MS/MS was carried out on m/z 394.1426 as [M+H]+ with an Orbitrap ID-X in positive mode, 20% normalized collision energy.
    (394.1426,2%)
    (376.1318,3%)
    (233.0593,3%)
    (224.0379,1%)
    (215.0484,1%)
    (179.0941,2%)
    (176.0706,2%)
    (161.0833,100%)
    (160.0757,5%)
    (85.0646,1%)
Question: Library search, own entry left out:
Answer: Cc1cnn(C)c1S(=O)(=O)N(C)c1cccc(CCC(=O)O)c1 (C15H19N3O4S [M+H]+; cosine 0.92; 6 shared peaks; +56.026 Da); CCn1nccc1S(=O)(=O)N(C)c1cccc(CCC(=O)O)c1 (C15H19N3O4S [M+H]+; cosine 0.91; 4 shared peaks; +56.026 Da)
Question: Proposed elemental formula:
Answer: C18H23N3O5S
Question: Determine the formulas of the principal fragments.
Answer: 376.1318 C18H22N3O4S+, 161.0833 C10H11NO+, 160.0757 C10H10NO+
Question: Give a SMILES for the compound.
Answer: CN(c1cccc(CCC(=O)O)c1)S(=O)(=O)c1cnn(C2CCOCC2)c1
